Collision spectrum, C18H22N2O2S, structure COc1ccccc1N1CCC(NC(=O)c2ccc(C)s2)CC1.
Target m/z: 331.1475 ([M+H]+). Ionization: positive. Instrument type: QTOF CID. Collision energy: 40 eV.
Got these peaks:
208.0803 (9), 190.1239 (33), 175.0991 (5), 174.0919 (7), 162.0922 (17), 148.0764 (4), 138.9950 (16), 136.0764 (38), 135.0686 (3), 134.0608 (6), 133.0529 (3), 127.0027 (5), 125.0062 (100), 121.0532 (11), 120.0449 (5), 97.0653 (5), 86.0967 (7)
CCS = 178.0
